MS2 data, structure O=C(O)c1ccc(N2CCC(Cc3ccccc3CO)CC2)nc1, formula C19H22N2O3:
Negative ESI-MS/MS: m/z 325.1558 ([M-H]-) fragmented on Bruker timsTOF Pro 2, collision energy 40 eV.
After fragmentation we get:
91.0558 3
93.0463 31
117.0698 3
143.0863 10
145.1021 100
CCS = 179.9
